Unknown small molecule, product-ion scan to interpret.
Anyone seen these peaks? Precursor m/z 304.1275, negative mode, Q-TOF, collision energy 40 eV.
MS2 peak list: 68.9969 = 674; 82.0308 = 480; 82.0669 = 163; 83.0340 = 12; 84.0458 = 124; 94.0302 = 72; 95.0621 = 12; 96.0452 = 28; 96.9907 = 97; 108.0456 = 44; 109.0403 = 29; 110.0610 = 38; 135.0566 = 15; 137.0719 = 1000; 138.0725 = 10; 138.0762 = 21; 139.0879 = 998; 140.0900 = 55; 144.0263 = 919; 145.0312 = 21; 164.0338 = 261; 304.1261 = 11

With [M-H]- as the ion type, we get M = 304.1275 + 1.0073 = 305.1348.
Mass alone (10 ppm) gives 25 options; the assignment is C13H18F3N3O2, error -1.1 ppm, RDBE 5.
Formulas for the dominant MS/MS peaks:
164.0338 C6H5F3NO-, loss of C7H12N2O
144.0263 C6H4F2NO-, loss of C7H13FN2O
139.0879 C7H11N2O-, loss of C6H6F3NO
137.0719 C7H9N2O-, loss of C6H8F3NO
108.0456 C6H6NO-, loss of C7H11F3N2O
94.0302 C5H4NO-, loss of C8H13F3N2O
84.0458 C4H6NO-, loss of C9H11F3N2O
82.0669 C5H8N-, loss of C8H9F3N2O2
68.9969 CF3-, loss of C12H17N3O2
Spectrum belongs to N-(1-cyclopropyl-2,2,2-trifluoroethyl)-6-oxo-octahydropyrrolo[1,2-a]pyrazine-2-carboxamide (C13H18F3N3O2); structure given as O=C(NC(C1CC1)C(F)(F)F)N1CCN2C(=O)CCC2C1.
